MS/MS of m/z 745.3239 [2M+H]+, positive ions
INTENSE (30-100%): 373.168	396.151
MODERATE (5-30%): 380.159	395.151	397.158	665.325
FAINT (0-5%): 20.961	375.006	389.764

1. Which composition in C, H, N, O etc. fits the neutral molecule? C22H20N4O2
2. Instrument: Bruker timsTOF Pro 2
3. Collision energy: 20 eV
4. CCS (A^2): 244.3
